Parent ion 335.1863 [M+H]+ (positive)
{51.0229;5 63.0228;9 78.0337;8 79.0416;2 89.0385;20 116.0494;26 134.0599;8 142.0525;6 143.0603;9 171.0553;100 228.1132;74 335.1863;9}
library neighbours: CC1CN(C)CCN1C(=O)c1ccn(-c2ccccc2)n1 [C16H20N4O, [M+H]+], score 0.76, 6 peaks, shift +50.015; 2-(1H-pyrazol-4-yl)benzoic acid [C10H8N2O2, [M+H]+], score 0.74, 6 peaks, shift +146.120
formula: C20H22N4O
fragments: 228.1132 C13H14N3O+; 171.0553 C10H7N2O+; 116.0494 C8H6N+
name: N-{3-[METHYL(PHENYL)AMINO]PROPYL}-1-(PYRIDIN-3-YL)-1H-PYRROLE-2-CARBOXAMIDE
smiles: c1ccn(-c2cccnc2)c1C(=O)NCCCN(C)c1ccccc1
instrument: Orbitrap ID-X, MSn scans merged into one pseudo-MS2
collision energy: stepped or merged NCE 20/30/40/60
